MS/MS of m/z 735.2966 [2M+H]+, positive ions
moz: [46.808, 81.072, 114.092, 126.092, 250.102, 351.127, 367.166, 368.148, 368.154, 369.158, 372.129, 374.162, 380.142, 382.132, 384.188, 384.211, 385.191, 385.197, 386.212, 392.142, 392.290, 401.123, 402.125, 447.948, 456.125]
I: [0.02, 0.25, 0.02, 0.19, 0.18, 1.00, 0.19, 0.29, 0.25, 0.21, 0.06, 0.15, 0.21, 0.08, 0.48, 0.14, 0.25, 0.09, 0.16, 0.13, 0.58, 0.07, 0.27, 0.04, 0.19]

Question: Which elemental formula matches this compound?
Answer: C19H18FN5O2
Question: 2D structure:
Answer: NC(=O)c1cnn2c(C(=O)N3CCCC3Cc3ccc(F)cc3)ccnc12
Question: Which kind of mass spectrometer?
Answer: Bruker timsTOF Pro 2
Question: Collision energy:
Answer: 40 eV
Question: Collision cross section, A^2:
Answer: 264.3
